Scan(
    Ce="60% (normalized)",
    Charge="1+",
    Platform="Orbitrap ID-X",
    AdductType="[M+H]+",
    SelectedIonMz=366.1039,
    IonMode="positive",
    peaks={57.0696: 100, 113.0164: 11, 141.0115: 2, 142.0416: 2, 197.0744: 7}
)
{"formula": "C17H20ClN3O2S", "smiles": "c1(Cl)cc(NC(=O)Cc2csc(NC(=O)C(C)(C)C)n2)ccc1C"}
